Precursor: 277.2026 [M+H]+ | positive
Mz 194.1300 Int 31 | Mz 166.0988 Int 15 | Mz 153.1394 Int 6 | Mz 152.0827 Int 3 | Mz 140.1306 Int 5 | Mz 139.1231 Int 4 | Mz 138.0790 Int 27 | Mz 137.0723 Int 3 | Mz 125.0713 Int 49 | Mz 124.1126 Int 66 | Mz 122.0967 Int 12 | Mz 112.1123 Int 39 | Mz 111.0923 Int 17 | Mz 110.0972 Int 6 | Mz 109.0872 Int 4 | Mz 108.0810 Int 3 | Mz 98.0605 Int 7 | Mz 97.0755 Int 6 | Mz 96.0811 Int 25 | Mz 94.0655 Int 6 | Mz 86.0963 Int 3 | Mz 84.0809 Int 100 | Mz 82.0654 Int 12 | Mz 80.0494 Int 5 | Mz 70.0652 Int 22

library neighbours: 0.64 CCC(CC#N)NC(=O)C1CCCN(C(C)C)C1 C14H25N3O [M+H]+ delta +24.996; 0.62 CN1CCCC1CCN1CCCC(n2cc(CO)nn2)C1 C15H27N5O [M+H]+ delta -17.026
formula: C15H24N4O
fragments: 194.1300 C10H16N3O+, 125.0713 C6H9N2O+, 124.1126 C8H14N+, 112.1123 C7H14N+, 84.0809 C5H10N+
diagnostic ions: 70.0652 = pyrrolinium (proline/pyrrolidine immonium)
rdbe: 6
smiles: CCc1cc(O)nc(CN(CC2CCCN2)C2CC2)n1
instrument: Bruker timsTOF Pro 2
collision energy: 40 eV
ccs: 165.9
